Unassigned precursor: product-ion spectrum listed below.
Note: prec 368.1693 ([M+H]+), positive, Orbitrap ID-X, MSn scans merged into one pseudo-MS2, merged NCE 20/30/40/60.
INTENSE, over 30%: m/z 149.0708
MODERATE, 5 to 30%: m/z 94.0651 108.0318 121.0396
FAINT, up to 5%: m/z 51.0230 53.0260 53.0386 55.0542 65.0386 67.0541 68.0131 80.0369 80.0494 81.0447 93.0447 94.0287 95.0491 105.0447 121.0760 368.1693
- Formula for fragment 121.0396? C6H5N2O+
- Candidate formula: C17H20F3N5O
- Calculate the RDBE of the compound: 9
- What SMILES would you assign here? O=C(c1cnn2c1CCCC2)N1CCC(n2ccc(C(F)(F)F)n2)CC1
